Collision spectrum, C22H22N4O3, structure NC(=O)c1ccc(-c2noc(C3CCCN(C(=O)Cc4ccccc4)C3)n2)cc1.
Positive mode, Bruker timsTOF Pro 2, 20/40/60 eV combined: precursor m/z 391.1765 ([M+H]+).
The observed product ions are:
{"ms2": [[84.081,58.5],[91.055,65.5],[112.076,31.3],[202.121,6.9],[230.118,8.8],[273.135,56.8],[374.151,9.0],[391.178,100.0]]}
Collision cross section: 190.3
